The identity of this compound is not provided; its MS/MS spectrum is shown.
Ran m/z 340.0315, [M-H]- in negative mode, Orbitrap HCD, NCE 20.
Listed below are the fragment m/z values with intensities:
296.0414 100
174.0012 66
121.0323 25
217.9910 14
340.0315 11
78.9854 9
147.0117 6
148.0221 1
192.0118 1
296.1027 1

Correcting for [M-H]-, the parent compound comes out at 340.0315 + 1.0073 = 341.0388 Da.
At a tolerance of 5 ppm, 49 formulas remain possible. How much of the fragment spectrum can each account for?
C14H15NO5S2 -1.1 ppm, 100%
C8H14F3NO8S -1.3 ppm, 99%
C13H13FN3O3PS -3.4 ppm, 100%
C14H13ClFN3O2S -3.9 ppm, 100%
Tied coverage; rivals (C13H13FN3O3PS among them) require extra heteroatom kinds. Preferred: C14H15NO5S2, -1.1 ppm, RDBE 8.
Observed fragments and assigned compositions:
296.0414 C13H14NO3S2-, loss of carbon dioxide (CO2)
217.9910 C10H4NO3S-, loss of C4H10O2S
174.0012 C9H4NOS-, loss of C5H10O4S
147.0117 C5H7O3S-, loss of C9H7NO2S
121.0323 C4H9O2S-, loss of C10H5NO3S
78.9854 CH3O2S-, loss of C13H11NO3S
Matched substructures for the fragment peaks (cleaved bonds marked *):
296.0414 *c1cc2cc(NC(=O)CS(=O)(=O)C(C)C)ccc2s1
217.9910 *C(=O)Nc1ccc2sc(C(=O)O)cc2c1
147.0117 *C(=O)CS(=O)(=O)C(C)C
121.0323 *CS(=O)(=O)C(C)C
In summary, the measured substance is CC(C)S(=O)(=O)CC(=O)Nc1ccc2sc(C(=O)O)cc2c1, of composition C14H15NO5S2.
